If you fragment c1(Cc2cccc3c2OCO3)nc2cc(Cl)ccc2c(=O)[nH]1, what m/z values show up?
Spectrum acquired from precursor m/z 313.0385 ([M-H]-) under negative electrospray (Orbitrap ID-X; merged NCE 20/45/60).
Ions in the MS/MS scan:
41.998 3 CNO-
131.037 3
132.045 10
151.006 4 C7H4ClN2-
160.040 5
193.017 2 C9H6ClN2O-
218.996 2
247.051 2 C15H7N2O2-
257.048 2 C14H10ClN2O-
267.033 10 C15H8ClN2O-
282.020 2 C15H7ClN2O2-
283.028 15 C15H8ClN2O2-
285.044 9 C15H10ClN2O2-
295.028 7 C16H8ClN2O2-
298.015 2 C15H7ClN2O3-
313.039 100 C16H10ClN2O3-
